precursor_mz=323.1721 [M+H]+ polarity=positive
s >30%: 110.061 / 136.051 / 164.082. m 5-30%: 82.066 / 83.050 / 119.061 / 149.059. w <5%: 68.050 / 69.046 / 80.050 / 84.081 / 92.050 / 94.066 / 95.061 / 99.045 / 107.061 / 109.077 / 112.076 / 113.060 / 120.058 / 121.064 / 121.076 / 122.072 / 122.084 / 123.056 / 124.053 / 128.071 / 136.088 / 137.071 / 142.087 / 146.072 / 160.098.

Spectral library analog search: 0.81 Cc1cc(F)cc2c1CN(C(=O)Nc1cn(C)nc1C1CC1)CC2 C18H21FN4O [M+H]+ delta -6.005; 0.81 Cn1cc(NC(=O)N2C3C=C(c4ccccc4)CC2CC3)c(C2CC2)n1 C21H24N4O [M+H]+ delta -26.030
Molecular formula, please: C15H22N4O4
Note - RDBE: 7
Structure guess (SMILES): COCC1(C(=O)O)CCN(C(=O)Nc2cn(C)nc2C2CC2)C1
Which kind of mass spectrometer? Bruker timsTOF Pro 2
CE: 40 eV
CCS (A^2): 181.9
